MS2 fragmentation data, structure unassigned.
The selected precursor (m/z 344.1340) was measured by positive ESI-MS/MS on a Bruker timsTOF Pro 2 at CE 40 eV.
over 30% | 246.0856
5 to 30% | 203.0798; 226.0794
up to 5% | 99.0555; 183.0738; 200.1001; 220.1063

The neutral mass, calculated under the [M+H]+ assumption, is 344.1340 - 1.0073 = 343.1267 Da.
Elemental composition C14H16F3N5O2 (+3.2 ppm, RDBE 8), picked from 59 formulas within 10 ppm.
Fragment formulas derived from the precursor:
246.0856 C10H11F3N3O+, loss of C4H6N2O
220.1063 C9H13F3N3+, loss of C5H4N2O2
203.0798 C9H10F3N2+, loss of C5H7N3O2
Observed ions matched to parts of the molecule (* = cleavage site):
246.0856 *C(=O)NCC1CCc2nc(C(F)(F)F)cn2C1
220.1063 *NCC1CCc2nc(C(F)(F)F)cn2C1
203.0798 *CC1CCc2nc(C(F)(F)F)cn2C1
Best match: Cc1cc(NC(=O)NCC2CCc3nc(C(F)(F)F)cn3C2)no1 [C14H16F3N5O2]
